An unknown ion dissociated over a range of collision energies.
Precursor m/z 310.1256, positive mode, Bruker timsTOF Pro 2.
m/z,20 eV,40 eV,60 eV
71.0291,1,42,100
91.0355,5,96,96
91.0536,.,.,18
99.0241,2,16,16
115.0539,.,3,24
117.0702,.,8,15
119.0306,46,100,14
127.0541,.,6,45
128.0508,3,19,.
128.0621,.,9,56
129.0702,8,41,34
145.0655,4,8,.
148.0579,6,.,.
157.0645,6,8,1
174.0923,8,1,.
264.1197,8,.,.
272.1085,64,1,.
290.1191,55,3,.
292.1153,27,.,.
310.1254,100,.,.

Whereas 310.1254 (C16H18F2NO3+) is the most intense fragment under gentle conditions, 71.0291 (C4H4F+) prevails under harsh ones.
{"adduct": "[M+H]+", "fragments": "292.1153 C16H16F2NO2+, 290.1191 C16H17FNO3+, 272.1085 C16H15FNO2+, 129.0702 C10H9+, 128.0621 C10H8+, 128.0508 C6H7FNO+, 127.0541 C10H7+, 119.0306 C5H5F2O+", "formula": "C16H17F2NO3", "smiles": "O=C(O)C1CN(C(=O)C2(C(F)F)CC2)CC1c1ccccc1"}
